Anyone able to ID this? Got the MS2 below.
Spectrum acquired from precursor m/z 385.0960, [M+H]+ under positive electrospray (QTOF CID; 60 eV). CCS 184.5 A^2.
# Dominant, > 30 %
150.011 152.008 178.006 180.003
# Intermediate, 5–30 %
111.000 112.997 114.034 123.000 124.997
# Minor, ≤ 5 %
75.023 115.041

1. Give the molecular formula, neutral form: C20H17ClN2O4
2. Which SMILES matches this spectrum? Cc1onc(-c2ccccc2Cl)c1C(=O)NCC1COc2ccccc2O1
